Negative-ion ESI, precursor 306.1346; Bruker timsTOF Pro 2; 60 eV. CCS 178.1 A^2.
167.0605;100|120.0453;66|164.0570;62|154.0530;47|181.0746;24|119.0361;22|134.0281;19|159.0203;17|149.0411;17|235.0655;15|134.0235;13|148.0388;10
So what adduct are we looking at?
[M-H]-
Give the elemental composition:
C17H17N5O
What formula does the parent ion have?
C17H16N5O-
Exercise: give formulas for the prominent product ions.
164.0570 C6H6N5O-, 159.0203 C6HN5O-, 119.0361 C5H3N4-
Structure, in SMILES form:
c12nc(N3Cc4ccccc4C4(CC4)C3)[nH]c(=O)c1cnn2C
